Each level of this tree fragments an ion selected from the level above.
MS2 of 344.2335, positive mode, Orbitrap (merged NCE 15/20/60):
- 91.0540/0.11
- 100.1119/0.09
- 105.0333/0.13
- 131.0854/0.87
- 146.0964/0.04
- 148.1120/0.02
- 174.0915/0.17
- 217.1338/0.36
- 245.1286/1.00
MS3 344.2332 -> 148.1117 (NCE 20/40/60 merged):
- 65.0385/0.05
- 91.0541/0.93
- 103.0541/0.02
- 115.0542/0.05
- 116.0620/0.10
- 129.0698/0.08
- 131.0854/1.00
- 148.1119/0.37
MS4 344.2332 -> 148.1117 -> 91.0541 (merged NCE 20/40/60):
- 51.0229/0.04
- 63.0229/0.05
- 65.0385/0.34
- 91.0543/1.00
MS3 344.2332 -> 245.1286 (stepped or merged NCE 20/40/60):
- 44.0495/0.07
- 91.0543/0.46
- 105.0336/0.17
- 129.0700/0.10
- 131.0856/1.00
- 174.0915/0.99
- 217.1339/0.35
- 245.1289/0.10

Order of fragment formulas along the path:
C20H30N3O2+ -(C10H16N2O2)-> C10H14N+ -(C3H7N)-> C7H7+
C20H30N3O2+ -(C6H13N)-> C14H17N2O2+
{"adduct": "[M+H]+", "formula": "C20H29N3O2", "smiles": "CC(NC(=O)N1CCCC1c1ccccc1)C(=O)N1CCCCC1C"}
